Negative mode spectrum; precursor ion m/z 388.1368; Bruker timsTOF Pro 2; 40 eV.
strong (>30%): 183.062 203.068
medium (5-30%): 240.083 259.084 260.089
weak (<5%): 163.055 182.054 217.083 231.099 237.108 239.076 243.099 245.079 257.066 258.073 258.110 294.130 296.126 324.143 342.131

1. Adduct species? [M-H]-
2. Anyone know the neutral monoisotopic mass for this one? 389.1439
3. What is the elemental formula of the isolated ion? C21H20F2NO4-
4. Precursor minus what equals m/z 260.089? C6H8O3
5. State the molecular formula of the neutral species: C21H21F2NO4
6. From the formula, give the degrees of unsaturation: 11
7. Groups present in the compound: carboxylic acid; amide; benzene ring; aryl fluoride
8. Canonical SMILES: Cc1cc(F)ccc1-c1ccc(C(=O)N(CC(=O)O)C2CCOCC2)cc1F
